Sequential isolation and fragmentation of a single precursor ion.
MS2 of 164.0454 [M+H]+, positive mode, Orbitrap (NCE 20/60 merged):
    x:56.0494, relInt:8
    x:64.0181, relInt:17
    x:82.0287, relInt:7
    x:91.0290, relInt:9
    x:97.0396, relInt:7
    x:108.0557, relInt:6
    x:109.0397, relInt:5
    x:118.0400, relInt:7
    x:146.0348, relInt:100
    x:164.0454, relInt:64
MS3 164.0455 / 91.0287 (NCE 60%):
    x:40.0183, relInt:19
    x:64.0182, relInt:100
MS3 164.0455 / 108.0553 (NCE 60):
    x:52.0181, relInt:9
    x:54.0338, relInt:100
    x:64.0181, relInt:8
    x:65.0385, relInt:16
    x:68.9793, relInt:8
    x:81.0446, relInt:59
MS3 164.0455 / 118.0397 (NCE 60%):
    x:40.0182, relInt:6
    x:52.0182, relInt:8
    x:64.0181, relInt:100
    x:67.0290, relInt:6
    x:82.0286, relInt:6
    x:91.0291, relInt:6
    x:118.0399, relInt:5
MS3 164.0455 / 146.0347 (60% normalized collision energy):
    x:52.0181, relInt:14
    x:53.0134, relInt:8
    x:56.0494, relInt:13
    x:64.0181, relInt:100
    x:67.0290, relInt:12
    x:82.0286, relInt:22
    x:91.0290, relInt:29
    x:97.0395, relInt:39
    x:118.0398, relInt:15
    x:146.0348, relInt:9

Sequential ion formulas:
C7H6N3O2+, minus C2O2 gives C5H6N3+
C7H6N3O2+, minus CH2O2 gives C6H4N3+
C7H6N3O2+, minus H2O gives C7H4N3O+
1. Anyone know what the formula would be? C7H5N3O2
2. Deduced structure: c12ncccn1ncc2C(=O)O
